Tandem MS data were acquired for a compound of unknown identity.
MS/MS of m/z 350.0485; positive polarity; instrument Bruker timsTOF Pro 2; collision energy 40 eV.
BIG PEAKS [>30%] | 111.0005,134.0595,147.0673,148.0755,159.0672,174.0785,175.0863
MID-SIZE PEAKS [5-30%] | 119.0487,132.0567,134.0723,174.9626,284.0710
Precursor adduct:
[M+H]+
Which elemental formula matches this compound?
C14H12ClN5O2S
Structure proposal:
Cn1cc(-c2ccnc(NS(=O)(=O)c3ccc(Cl)cc3)n2)cn1
What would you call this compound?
4-chloro-N-[4-(1-methyl-1H-pyrazol-4-yl)pyrimidin-2-yl]benzene-1-sulfonamide
